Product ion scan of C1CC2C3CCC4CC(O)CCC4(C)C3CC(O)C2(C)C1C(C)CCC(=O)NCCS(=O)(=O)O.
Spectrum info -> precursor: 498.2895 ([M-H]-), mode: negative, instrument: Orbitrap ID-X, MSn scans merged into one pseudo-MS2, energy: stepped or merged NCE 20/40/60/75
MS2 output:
peakList:
  43.0187: 3  # C2H3O-
  79.9572: 100  # O3S-
  80.9649: 11  # HO3S-
  106.9807: 77  # C2H3O3S-
  124.0071: 28  # C2H6NO3S-
  498.2876: 29  # C26H44NO6S-
